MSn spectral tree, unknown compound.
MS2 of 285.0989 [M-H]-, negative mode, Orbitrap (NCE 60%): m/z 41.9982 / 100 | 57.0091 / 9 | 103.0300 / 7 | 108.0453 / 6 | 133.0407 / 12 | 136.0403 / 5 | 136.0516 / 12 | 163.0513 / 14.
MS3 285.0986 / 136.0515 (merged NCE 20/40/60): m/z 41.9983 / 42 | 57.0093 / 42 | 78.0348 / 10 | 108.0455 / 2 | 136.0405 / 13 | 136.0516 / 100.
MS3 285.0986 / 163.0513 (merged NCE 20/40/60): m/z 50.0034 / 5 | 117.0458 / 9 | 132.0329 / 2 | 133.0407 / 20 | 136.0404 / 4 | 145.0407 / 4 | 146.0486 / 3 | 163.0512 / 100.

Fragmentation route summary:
C14H13N4O3-, minus C8H7NO2 gives C6H6N3O-
C14H13N4O3-, minus C6H6N2O gives C8H7N2O2-
FORMULA: C14H14N4O3
SMILES: c1cnccc1C(=O)NN=Cc1c(CO)cnc(C)c1O
NAME: Pyridoxal isonicotinoyl hydrazone
